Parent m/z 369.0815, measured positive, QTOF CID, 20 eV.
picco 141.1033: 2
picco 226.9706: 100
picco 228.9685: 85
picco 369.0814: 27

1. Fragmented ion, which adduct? [M+H]+
2. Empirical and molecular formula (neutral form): C16H21BrN2O3
3. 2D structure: CC(=O)N1CCCN(Cc2cc3c(cc2Br)OCCO3)CC1
